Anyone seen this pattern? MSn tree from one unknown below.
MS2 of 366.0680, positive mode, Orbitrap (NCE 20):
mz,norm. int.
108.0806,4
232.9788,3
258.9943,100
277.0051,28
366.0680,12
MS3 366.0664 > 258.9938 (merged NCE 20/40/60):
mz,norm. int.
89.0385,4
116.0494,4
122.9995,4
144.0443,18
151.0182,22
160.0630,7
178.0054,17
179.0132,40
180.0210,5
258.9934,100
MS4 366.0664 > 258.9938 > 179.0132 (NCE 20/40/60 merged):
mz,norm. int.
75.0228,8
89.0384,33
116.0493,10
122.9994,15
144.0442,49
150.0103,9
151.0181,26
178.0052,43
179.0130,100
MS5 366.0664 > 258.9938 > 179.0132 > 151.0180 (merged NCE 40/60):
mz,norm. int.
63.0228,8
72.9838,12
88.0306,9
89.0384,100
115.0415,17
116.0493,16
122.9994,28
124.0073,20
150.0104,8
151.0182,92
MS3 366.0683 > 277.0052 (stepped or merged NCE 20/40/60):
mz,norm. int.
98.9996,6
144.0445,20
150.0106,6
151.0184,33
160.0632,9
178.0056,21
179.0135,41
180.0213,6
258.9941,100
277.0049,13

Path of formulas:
C16H17ClN3O3S+ -(C7H9N)-> C9H8ClN2O3S+ -(H2NO2S)-> C9H6ClNO+ -(CO)-> C8H6ClN+
adduct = [M+H]+
formula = C16H16ClN3O3S
smiles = Cc1ccccc1N1C(=O)c2cc(S(N)(=O)=O)c(Cl)cc2NC1C
name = BIDD:GT0410
